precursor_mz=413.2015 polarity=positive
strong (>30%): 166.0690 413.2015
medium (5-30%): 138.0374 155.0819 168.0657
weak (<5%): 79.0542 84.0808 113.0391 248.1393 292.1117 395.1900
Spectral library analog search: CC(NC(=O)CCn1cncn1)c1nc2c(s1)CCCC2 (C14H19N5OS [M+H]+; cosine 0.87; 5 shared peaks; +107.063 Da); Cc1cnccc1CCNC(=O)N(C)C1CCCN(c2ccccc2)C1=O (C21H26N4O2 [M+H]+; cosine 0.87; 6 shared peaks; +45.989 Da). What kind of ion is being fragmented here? [M+H]+. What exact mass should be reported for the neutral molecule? 412.1933. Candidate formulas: C30H24N2 (+0.7 ppm), C19H35ClFO4P (-0.8 ppm), C22H28N4O2S (+2.2 ppm); 109 CHNOPSFCl formulas within 10 ppm. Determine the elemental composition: C22H28N4O2S. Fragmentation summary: 166.0690 C9H12NS+; 155.0819 C7H11N2O2+; 138.0374 C7H8NS+; 113.0391 C9H5+; 84.0808 C5H10N+. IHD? 11. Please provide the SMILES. c1ccc(N2CCCC(N(C)C(=O)NCCc3nc4c(s3)CCCC4)C2=O)cc1. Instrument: Bruker timsTOF Pro 2. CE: 20/40/60 eV combined. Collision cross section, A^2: 191.4.
